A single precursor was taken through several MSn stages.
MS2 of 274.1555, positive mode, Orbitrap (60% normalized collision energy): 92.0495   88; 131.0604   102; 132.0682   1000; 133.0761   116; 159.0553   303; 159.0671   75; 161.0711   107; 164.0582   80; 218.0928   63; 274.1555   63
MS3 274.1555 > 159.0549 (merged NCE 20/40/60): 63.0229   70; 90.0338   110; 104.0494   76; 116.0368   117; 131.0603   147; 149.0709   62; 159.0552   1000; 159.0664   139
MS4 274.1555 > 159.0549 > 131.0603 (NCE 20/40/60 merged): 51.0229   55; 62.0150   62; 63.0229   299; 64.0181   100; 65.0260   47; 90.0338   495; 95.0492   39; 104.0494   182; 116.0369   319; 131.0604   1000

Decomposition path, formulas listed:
C15H20N3O2+ -(C6H13NO)-> C9H7N2O+ -(CO)-> C8H7N2+
- Which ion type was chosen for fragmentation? [M+H]+
- Chemical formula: C15H19N3O2
- Connectivity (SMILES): CCC1COCCN1C(=O)c1ccc2c(c1)ncn2C
